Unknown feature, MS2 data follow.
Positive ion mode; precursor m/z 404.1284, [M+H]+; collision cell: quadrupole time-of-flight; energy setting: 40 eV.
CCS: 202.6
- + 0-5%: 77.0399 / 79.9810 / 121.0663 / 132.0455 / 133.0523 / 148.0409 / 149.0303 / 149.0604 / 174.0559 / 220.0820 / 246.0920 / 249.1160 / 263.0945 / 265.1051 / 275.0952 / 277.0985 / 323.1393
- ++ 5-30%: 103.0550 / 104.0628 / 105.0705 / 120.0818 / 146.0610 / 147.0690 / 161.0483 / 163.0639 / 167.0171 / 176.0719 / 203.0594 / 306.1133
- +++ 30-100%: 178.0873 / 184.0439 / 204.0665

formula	C19H21N3O5S
smiles	COc1cc(OC)c2[nH]c(C(=O)NC(C)c3cccc(S(N)(=O)=O)c3)cc2c1
